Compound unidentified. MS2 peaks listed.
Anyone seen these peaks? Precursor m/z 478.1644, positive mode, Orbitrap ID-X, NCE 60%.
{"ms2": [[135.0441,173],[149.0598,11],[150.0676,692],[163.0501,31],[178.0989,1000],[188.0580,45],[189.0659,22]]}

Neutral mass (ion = [M+NH4]+): 478.1644 - 18.0338 = 460.1306 Da.
At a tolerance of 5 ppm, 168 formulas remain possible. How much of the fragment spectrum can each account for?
C20H18F2N6O5 -0.2 ppm, 100%
C22H24N2O7S +0.3 ppm, 100%
C14H20N8O10 +0.7 ppm, 100%
C25H21ClN4O3 +0.8 ppm, 100%
C24H21N4O4P +1.2 ppm, 100%
Fragment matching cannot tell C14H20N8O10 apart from C22H24N2O7S; the correct formula is C22H24N2O7S (+0.3 ppm, RDBE 12).
Which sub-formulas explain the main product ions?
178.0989 C11H14O2+, loss of C11H14N3O5S
163.0501 C8H7N2O2+, loss of C14H21NO5S
150.0676 C9H10O2+, loss of C13H18N3O5S
135.0441 C8H7O2+, loss of C14H21N3O5S
Confirmed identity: Apremilast, C22H24N2O7S, CCOc1cc(C(CS(C)(=O)=O)N2C(=O)c3cccc(NC(C)=O)c3C2=O)ccc1OC
Stereochemistry: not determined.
